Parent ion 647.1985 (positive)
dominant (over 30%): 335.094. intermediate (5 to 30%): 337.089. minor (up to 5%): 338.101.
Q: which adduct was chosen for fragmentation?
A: [2M+Na]+
Q: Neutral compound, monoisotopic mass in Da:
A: 312.1041
Q: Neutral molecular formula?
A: C15H18ClFN2O2
Q: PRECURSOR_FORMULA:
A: C30H36Cl2F2N4NaO4+
Q: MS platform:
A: Bruker timsTOF Pro 2
Q: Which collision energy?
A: 20 eV
Q: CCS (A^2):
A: 240.9
